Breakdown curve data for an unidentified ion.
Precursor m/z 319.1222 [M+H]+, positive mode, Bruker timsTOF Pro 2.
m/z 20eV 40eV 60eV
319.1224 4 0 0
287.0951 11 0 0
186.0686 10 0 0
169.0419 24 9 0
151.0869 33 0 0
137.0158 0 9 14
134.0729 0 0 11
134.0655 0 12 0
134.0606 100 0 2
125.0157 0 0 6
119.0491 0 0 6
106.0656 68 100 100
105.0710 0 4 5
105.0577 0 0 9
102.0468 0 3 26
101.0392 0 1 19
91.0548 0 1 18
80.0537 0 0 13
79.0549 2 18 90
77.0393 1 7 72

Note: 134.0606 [C8H8NO+] is the top peak at low CE, replaced by 106.0656 [C7H8N+] once the energy is high.
Fragmentation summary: 287.0951 C16H16ClN2O+, 169.0419 C9H10ClO+, 151.0869 C8H11N2O+, 137.0158 C8H6Cl+, 134.0606 C8H8NO+, 106.0656 C7H8N+, 102.0468 C8H6+, 101.0392 C8H5+
State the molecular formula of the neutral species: C17H19ClN2O2
Elucidated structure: COCC(NC(=O)c1[nH]ccc1C1CC1)c1cccc(Cl)c1
